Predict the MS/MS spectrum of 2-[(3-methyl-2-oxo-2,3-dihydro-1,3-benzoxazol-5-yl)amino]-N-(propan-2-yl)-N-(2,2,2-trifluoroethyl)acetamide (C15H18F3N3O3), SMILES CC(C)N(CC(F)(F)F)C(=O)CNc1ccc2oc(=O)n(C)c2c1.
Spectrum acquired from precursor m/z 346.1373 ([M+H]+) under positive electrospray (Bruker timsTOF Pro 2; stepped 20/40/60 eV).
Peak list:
strong [over 30%]:
177.067
medium [5 to 30%]:
120.045 [C7H6NO+], 142.084 [C5H11F3N+], 149.048, 346.138 [C15H19F3N3O3+]
weak [up to 5%]:
92.050 [C6H6N+], 100.037 [C2H5F3N+]
CCS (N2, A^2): 179.9
